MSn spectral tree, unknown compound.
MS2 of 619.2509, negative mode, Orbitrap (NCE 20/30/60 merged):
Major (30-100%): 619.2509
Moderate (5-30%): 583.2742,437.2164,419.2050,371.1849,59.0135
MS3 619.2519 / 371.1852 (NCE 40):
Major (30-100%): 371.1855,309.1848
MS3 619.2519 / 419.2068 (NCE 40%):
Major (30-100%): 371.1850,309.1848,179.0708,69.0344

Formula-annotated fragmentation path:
C29H44ClO12-, minus C6H13ClO5 gives C23H31O7-
In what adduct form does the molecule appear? [M+Cl]-. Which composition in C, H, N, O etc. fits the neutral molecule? C29H44O12. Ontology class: Lipids and lipid-like molecules > Steroids and steroid derivatives > Steroid lactones. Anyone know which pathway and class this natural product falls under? Terpenoids > Steroids. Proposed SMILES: O1C(C)C(O)C(O)C(O)C1OC1CC(O)C2(CO)C3C(O)CC4(C)C(C5=CC(=O)OC5)CCC4(O)C3CCC2(O)C1. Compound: ouabain.
